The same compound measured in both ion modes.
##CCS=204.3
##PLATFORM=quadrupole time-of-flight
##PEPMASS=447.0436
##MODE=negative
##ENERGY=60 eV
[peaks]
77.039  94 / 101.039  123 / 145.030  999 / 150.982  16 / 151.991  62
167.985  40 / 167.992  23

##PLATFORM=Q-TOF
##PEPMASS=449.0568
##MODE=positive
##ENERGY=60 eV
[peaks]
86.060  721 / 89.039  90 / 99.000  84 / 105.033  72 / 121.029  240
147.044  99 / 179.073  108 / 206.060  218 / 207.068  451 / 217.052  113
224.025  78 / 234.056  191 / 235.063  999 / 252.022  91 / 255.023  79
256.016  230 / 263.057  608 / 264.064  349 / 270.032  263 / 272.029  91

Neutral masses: 448.0509 from 447.0436 as [M-H]-; 448.0495 from 449.0568 as [M+H]+.
FORMULA	C20H17ClN2O6S
FRAGMENTS	from the [M+H]+ precursor, 270.032 C15H9ClNO2+, 252.022 C15H7ClNO+, 147.044 C9H7O2+, 86.060 C4H8NO+
SMILES	O=C(Nc1cc(S(=O)(=O)N2CCOCC2)ccc1Cl)c1cc(=O)c2ccccc2o1
